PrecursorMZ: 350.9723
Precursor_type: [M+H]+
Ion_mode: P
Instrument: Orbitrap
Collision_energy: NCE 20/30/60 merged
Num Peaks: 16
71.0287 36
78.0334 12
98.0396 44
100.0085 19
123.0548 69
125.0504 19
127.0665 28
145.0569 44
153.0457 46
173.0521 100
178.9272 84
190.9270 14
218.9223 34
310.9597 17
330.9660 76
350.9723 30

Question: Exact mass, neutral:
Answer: 349.9649
Question: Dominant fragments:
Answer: 330.9660 C10H9BrFN4OS+, 218.9223 C5H4BrN2OS+, 178.9272 C3H4BrN2S+, 173.0521 C7H7F2N2O+, 153.0457 C7H6FN2O+, 145.0569 C6H7F2N2+, 123.0548 C6H7N2O+, 98.0396 C5H5FN+
Question: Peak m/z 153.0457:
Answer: C7H6FN2O+
Question: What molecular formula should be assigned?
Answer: C10H9BrF2N4OS
Question: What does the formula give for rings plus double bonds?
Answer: 7
Question: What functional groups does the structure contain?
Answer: amide; pyrazole; thiazole; aryl bromide
Question: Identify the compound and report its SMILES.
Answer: Cc1cc(C(F)F)nn1CC(=O)Nc1ncc(Br)s1
